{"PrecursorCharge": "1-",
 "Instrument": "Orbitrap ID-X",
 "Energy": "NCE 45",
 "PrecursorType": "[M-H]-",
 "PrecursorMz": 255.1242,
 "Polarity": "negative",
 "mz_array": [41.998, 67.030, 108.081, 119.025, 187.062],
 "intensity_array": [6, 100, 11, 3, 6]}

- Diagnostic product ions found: 41.998 = cyanate
- Which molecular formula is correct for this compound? C14H16N4O
- Connectivity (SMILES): O=C(Nc1ccncc1)c1ccnn1C1CCCC1
